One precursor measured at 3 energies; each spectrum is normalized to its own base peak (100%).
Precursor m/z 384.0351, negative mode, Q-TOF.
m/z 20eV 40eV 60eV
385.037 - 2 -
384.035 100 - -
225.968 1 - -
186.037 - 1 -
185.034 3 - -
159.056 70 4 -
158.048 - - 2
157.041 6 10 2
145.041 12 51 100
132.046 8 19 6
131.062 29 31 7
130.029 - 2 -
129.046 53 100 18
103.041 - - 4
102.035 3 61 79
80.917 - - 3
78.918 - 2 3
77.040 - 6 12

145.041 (C8H5N2O-) becomes the base peak at high energy, while 384.035 (C18H15BrN3O2-) holds that role at low energy.
ADDUCT: [M-H]-
FORMULA: C18H16BrN3O2
SMILES: CC(NC(=O)Cn1ncc(=O)c2ccccc21)c1ccc(Br)cc1
